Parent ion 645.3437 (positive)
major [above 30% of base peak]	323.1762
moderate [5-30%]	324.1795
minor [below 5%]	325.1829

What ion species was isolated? [2M+H]+. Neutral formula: C20H22N2O2. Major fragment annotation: 323.1762 C20H23N2O2+. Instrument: Bruker timsTOF Pro 2. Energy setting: 20 eV. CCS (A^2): 252.9.
